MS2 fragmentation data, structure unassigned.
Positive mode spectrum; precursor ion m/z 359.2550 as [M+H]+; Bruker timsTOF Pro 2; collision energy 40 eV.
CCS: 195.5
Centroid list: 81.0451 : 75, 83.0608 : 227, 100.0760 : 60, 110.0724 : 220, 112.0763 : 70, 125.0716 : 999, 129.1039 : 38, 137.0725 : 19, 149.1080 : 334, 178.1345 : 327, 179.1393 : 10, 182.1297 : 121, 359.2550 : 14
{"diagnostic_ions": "100.0760 = methylene-morpholinium", "formula": "C19H30N6O", "smiles": "CN1CCOC(CNCc2ccnn2C2CCCC2)C1c1cncn1C"}
